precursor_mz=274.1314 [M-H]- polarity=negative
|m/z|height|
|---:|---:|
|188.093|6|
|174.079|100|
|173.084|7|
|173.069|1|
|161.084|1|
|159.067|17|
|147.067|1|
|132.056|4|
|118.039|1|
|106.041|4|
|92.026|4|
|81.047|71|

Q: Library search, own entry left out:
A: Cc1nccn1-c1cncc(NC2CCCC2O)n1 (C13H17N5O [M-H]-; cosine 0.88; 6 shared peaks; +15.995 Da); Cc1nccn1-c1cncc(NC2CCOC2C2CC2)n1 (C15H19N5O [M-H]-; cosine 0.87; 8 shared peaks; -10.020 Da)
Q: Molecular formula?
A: C13H17N5O2
Q: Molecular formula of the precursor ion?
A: C13H16N5O2-
Q: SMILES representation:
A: Cc1nccn1-c1cncc(NCC2(O)CCOC2)n1
Q: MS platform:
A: Bruker timsTOF Pro 2
Q: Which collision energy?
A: 40 eV
Q: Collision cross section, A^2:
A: 166.6
